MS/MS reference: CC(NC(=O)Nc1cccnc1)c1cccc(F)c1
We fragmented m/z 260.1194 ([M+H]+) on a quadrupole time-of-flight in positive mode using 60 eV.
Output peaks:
M/Z        I
68.050     2.9
77.039     2.7
78.035     24.8
93.046     9.1
94.030     6.1
95.061     38.1
103.055    5.7
121.040    100.0
Ion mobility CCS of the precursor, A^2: 162.5
